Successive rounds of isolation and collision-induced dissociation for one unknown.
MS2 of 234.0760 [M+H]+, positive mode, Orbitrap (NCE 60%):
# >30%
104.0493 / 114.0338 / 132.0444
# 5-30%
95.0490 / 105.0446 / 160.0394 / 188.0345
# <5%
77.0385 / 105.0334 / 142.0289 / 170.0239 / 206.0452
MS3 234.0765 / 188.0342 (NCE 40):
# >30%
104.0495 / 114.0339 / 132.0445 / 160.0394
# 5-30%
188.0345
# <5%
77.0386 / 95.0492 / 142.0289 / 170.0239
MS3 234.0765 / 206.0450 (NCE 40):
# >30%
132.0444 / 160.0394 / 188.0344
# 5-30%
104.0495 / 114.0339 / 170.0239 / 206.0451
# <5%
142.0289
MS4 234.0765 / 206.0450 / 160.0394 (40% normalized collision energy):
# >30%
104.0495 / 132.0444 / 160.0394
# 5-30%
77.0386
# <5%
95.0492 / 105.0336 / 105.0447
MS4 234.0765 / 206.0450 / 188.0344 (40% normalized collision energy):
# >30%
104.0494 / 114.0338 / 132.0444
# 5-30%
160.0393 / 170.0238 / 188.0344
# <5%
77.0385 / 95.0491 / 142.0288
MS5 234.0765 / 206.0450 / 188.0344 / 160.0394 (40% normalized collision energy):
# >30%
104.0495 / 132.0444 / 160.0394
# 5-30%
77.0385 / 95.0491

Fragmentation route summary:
C12H12NO4+, minus C2H6O gives C10H6NO3+
C12H12NO4+, minus C2H4 gives C10H8NO4+, minus CH2O2 gives C9H6NO2+
C12H12NO4+, minus C2H4 gives C10H8NO4+, minus H2O gives C10H6NO3+, minus CO gives C9H6NO2+
Q: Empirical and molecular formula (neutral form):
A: C12H11NO4
Q: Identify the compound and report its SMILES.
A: CCOC(=O)C1C(=O)C(=O)Nc2ccccc21
